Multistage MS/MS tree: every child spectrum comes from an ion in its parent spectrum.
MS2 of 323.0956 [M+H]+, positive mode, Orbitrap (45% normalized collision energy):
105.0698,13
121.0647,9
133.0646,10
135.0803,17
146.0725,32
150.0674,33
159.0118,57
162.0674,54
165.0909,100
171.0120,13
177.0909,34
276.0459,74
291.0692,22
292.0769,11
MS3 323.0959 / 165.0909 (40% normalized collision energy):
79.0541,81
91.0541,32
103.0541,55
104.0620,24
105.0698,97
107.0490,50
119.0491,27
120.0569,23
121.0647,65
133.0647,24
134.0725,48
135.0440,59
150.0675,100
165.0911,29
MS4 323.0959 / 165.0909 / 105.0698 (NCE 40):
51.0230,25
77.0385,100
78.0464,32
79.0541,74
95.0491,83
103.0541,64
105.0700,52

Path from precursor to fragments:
C16H17ClFN2O2+, minus C6H4ClFN2 gives C10H13O2+, minus C2H4O2 gives C8H9+
- Identify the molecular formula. C16H16ClFN2O2
- Resolved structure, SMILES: COc1cc2c(cc1OC)CN(c1ncc(Cl)cc1F)CC2
